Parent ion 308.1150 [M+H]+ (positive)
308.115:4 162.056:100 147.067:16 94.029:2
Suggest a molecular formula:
C16H13N5O2
Functional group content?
furan, imidazole
Which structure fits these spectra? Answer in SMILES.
Cc1oc(-c2ccco2)nc1Cn1ccnc1-c1cnccn1
MS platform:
Bruker timsTOF Pro 2
Energy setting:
20 eV
Collision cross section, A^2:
170.6
